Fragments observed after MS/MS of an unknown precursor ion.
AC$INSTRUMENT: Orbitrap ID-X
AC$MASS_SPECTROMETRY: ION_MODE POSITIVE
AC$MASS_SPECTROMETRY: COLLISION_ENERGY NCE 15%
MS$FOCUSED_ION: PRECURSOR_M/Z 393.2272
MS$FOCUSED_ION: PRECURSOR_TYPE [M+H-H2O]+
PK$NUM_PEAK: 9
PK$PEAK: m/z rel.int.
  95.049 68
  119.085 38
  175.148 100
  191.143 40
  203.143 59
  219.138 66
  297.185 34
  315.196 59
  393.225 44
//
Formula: C22H34O7
Class: Lipids and lipid-like molecules > Prenol lipids
Smiles: C=CC1(C)CC(=O)C2(O)C(C)(O1)C(O)C(OC(C)=O)C1C(C)(C)CCC(O)C12C
Name: Isoforskolin
